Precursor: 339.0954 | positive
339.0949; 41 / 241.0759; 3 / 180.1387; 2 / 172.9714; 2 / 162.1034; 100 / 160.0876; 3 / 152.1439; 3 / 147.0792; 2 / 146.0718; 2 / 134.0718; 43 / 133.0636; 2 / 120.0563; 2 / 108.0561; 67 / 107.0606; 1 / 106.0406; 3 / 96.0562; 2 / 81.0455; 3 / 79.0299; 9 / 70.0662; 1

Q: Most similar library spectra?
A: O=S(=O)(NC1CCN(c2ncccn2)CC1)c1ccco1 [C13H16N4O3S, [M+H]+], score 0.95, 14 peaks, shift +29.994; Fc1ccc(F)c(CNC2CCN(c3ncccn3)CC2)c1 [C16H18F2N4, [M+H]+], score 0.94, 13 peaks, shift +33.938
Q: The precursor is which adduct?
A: [M+H]+
Q: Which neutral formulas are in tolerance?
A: C14H18N4O2S2 (+3.0 ppm), C12H15N6O4P (-3.3 ppm), C12H18O11 (+9.5 ppm); 100 CHNOPSFCl formulas within 10 ppm
Q: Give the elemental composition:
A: C14H18N4O2S2
Q: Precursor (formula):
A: C14H19N4O2S2+
Q: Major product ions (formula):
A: 162.1034 C9H12N3+; 160.0876 C9H10N3+; 134.0718 C7H8N3+; 108.0561 C5H6N3+; 81.0455 C4H5N2+; 79.0299 C4H3N2+
Q: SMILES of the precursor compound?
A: Cc1ccc(S(=O)(=O)NC2CCN(c3ncccn3)CC2)s1
Q: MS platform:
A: Bruker timsTOF Pro 2
Q: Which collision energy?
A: stepped 20/40/60 eV
Q: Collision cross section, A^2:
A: 170.3
